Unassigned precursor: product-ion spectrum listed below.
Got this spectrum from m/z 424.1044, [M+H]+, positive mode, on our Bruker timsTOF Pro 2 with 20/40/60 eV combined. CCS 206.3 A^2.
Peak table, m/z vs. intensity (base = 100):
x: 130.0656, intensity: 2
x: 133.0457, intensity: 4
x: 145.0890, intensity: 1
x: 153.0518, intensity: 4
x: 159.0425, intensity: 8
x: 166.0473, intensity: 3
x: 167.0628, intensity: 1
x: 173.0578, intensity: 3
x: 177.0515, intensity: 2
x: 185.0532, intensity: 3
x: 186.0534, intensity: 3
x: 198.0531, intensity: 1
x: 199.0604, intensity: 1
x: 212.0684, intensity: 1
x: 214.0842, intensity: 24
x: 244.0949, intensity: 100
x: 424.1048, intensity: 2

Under [M+H]+, neutral M equals 424.1044 - 1.0073 = 423.0971 Da.
Mass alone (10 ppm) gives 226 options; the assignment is C20H17ClF3N3O2, error +2.3 ppm, RDBE 12.
Formulas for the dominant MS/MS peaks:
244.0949 C12H13F3NO+, loss of C8H5ClN2O
214.0842 C11H11F3N+, loss of C9H7ClN2O2
159.0425 C8H6F3+, loss of C12H12ClN3O2
We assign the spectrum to 4-{[3-(3-chlorophenyl)-1,2,4-oxadiazol-5-yl]methyl}-2-[4-(trifluoromethyl)phenyl]morpholine, formula C20H17ClF3N3O2, SMILES c1(C2CN(Cc3nc(-c4cccc(Cl)c4)no3)CCO2)ccc(C(F)(F)F)cc1.
